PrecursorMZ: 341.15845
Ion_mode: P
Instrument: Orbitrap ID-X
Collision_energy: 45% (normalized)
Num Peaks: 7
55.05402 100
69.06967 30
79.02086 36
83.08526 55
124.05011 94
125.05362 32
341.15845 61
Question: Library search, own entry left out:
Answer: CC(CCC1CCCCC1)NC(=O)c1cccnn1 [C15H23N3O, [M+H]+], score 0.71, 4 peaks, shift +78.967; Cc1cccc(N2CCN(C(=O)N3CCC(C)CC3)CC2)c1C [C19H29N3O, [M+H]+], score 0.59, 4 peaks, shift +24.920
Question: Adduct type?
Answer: [M+Na]+
Question: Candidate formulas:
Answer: C16H22N4O3 (+0.1 ppm), C8H24ClFN8O2 (-0.8 ppm), C16H30O2S2 (+1.6 ppm), C10H23N8O2P (+3.4 ppm), C15H26O7 (+4.3 ppm); 14 CHNOPSFCl formulas within 5 ppm
Question: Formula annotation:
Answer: C16H22N4O3
Question: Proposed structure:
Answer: COc1cc(C(=O)N2CCCC(C(=O)N3CCCC3)C2)ncn1
